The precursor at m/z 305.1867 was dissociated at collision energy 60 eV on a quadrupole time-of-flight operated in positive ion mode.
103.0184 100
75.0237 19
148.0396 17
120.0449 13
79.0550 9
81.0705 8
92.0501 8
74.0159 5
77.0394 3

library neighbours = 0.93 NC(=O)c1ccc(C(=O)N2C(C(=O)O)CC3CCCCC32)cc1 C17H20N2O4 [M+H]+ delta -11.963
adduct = [M+H]+
formula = C17H24N2O3
precursor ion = C17H25N2O3+
fragments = 148.0396 C8H6NO2+, 103.0184 C7H3O+, 75.0237 C6H3+
rdbe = 7
name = N1-(3-ethoxy-2,2-dimethylcyclobutyl)-N1-methylbenzene-1,4-dicarboxamide
smiles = CCOC1CC(N(C)C(=O)c2ccc(C(N)=O)cc2)C1(C)C
